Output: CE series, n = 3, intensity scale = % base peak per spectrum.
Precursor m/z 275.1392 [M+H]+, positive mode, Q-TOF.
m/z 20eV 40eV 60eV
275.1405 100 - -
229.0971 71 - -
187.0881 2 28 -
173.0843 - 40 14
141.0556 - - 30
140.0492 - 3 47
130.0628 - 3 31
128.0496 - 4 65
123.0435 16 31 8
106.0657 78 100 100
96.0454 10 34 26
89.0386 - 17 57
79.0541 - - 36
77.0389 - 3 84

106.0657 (C7H8N+) becomes the base peak at high energy, while 275.1405 (C15H19N2O3+) holds that role at low energy.
Question: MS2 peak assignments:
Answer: 229.0971 C13H13N2O2+, 187.0881 C11H11N2O+, 173.0843 C11H11NO+, 128.0496 C9H6N+, 106.0657 C7H8N+, 96.0454 C5H6NO+, 89.0386 C7H5+, 79.0541 C6H7+
Question: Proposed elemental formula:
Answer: C15H18N2O3
Question: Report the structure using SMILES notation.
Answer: CCOCc1ccc(NC(=O)Cc2cc(C)on2)cc1
